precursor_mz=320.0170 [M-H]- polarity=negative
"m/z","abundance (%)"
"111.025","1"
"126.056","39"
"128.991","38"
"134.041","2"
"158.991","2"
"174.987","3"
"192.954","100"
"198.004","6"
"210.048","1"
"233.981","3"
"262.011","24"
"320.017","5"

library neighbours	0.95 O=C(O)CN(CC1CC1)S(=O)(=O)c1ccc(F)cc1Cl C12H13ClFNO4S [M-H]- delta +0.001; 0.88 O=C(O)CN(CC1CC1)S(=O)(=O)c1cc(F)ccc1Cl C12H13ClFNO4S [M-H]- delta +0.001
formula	C12H13ClFNO4S
fragments	262.011 C10H10ClFNO2S-; 233.981 C8H6ClFNO2S-; 198.004 C8H5FNO2S-; 192.954 C6H3ClFO2S-; 128.991 C6H3ClF-; 126.056 C6H8NO2-
groups	carboxylic acid, sulfonamide, benzene ring, aryl fluoride, aryl chloride
smiles	O=C(O)CN(C1CCC1)S(=O)(=O)c1ccc(F)cc1Cl
instrument	Bruker timsTOF Pro 2
collision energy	20/40/60 eV combined
ccs	234.2
